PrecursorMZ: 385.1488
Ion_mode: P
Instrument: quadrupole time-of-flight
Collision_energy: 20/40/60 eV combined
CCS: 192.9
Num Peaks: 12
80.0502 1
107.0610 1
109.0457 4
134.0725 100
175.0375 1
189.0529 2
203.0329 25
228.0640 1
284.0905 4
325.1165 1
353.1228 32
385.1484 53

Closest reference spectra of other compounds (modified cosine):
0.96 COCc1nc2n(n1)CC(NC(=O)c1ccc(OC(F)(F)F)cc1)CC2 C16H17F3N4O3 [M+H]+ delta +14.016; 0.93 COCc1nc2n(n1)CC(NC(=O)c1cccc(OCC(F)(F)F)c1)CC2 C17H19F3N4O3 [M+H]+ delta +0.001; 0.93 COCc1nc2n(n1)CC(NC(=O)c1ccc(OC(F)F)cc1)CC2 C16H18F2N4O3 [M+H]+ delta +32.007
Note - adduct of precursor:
[M+H]+
Possible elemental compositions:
C9H21ClF4N8O2 (+0.8 ppm), C17H19F3N4O3 (+1.6 ppm), C10H25ClN10S2 (+5.6 ppm), C14H23F3N4O3S (-7.2 ppm); 118 CHNOPSFCl formulas within 10 ppm
Provide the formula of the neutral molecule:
C17H19F3N4O3
For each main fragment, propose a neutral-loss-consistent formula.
353.1228 C16H16F3N4O2+, 203.0329 C9H6F3O2+
SMILES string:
COCc1nc2n(n1)CC(NC(=O)c1ccc(OC(F)(F)F)c(C)c1)CC2
What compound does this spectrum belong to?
N-[2-(methoxymethyl)-5H,6H,7H,8H-[1,2,4]triazolo[1,5-a]pyridin-6-yl]-3-methyl-4-(trifluoromethoxy)benzamide
